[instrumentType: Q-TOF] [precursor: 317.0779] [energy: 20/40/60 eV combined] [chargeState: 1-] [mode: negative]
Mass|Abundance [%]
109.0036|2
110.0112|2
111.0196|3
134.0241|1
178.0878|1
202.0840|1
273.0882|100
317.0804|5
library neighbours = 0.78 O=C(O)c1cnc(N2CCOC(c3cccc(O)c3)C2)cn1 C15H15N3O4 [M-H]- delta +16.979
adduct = [M-H]-
neutral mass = 318.0852
candidate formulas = C15H14N2O6 (0.0 ppm), C21H12F2O (-1.4 ppm), C19H14N2OS (+7.8 ppm), C15H23ClOS2 (-8.5 ppm); 76 CHNOPSFCl formulas within 10 ppm
formula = C15H14N2O6
precursor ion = C15H13N2O6-
neutral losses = CO2 (carbon dioxide) to 273.0882
rdbe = 10
smiles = O=C(NCc1ccc2c(c1)OCCCO2)c1cc(C(=O)O)on1
